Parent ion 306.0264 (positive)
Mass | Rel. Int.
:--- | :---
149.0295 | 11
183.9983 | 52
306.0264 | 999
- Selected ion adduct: [M+H]+
- Which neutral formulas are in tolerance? C11H12FNO4S2 (-0.2 ppm), C14H9ClFN3S (+0.5 ppm), C11H4FN5O5 (-1.7 ppm), C12H11ClF2NO2P (+2.4 ppm); 30 CHNOPSFCl formulas within 5 ppm
- Molecular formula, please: C14H9ClFN3S
- Does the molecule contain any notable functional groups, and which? benzene ring; pyridine; thiazole; aryl fluoride; aryl chloride
- Proposed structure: Fc1ccc(Nc2nc(-c3cccc(Cl)c3)cs2)nc1
- Instrument: Orbitrap ID-X
- Energy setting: 20% (normalized)
